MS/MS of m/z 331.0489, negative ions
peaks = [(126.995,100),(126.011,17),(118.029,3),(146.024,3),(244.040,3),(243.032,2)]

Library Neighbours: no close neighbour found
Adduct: [M-H]-
Formula: C16H13ClN2O4
Name: N-[(E)-1,3-benzodioxol-5-ylmethylideneamino]-2-(3-chlorophenoxy)acetamide
Smiles: O=C(COc1cccc(Cl)c1)NN=Cc1ccc2c(c1)OCO2
Instrument: Orbitrap ID-X
Collision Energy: NCE 60%
